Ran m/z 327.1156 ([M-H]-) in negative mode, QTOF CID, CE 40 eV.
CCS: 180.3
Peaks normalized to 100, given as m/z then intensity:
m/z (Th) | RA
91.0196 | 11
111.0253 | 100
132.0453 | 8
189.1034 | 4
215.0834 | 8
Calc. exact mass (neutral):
328.1223
Name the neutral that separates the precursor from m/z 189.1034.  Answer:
C7H3FO2
Which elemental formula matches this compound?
C18H17FN2O3
Unsaturation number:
11
List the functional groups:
amide; phenol; benzene ring; aryl fluoride
Structure, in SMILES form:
Cc1ccc(C(=O)NC2CC2)cc1NC(=O)c1c(O)cccc1F
